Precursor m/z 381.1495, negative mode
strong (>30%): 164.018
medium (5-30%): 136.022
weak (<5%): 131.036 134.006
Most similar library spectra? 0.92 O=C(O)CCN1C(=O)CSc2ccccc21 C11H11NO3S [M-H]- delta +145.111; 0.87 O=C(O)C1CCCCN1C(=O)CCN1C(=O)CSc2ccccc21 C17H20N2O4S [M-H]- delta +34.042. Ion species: [M+HCOO]-. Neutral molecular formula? C17H24N2O3S. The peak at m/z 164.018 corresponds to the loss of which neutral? C10H19NO4. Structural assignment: CC(C)C(C)(O)CNC(=O)CCN1C(=O)CSc2ccccc21. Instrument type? Bruker timsTOF Pro 2. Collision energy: 40 eV. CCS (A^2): 189.2.
